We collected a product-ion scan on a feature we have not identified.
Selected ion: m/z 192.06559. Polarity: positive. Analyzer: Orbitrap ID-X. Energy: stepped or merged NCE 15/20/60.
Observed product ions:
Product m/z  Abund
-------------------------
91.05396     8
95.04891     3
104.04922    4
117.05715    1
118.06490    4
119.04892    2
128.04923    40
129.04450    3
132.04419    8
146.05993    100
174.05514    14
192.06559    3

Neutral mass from [M+H]+: 192.06559 - 1.0073 = 191.0583 Da.
Mass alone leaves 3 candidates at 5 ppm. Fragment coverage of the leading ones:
C10H9NO3 +0.4 ppm, 99%
C8H11F2NS +1.5 ppm, 4%
C5H10ClN5O +4.8 ppm, 0%
Since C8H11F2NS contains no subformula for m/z 146.05993, and C10H9NO3 yields C9H8NO+, the latter is preferred.
On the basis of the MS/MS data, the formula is C10H9NO3 (+0.4 ppm; 7 rings and double bonds).
Which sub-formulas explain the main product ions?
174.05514 C10H8NO2+, loss of water (H2O)
146.05993 C9H8NO+, loss of formic acid (or H2O + CO) (CH2O2)
132.04419 C8H6NO+, loss of acetic acid (C2H4O2)
128.04923 C9H6N+, loss of CH4O3
118.06490 C8H8N+, loss of C2H2O3
104.04922 C7H6N+, loss of C3H4O3
91.05396 C7H7+, loss of C3H3NO3; benzyl/tropylium
The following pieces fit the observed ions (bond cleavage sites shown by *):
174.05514 *C(=O)CC1C(=O)Nc2ccccc21
146.05993 *CC1C(=O)Nc2ccccc21
132.04419 *C1C(=O)Nc2ccccc21
Which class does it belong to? Organoheterocyclic compounds > Indoles and derivatives
Spectrum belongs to Oxindole-3-acetic acid (C10H9NO3); structure given as O=C(O)CC1C(=O)Nc2ccccc21.
